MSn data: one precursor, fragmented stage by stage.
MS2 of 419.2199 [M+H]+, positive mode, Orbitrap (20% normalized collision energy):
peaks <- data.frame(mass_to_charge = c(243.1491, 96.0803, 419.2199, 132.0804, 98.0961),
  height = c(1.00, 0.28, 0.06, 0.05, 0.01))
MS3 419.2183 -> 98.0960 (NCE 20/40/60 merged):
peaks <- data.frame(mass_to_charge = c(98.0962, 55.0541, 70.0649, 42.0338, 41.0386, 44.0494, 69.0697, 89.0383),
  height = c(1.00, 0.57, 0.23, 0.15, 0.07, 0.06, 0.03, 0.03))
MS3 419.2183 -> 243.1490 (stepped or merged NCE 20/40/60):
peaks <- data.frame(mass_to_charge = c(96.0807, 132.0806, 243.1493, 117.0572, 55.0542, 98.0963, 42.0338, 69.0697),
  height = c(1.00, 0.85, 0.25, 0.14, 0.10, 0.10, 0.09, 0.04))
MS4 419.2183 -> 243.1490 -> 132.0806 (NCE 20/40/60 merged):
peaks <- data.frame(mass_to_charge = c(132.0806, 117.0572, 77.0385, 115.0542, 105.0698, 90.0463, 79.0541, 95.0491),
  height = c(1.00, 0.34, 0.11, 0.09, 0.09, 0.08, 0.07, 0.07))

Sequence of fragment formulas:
C23H27N6O2+ -(C17H15N5O2)-> C6H12N+
C23H27N6O2+ -(C8H8N4O)-> C15H19N2O+ -(C6H9NO)-> C9H10N+
formula	C23H26N6O2
smiles	Cn1cc(-c2cnc(OC3CCN(CC(=O)N4CCc5ccccc54)CC3)nc2)cn1
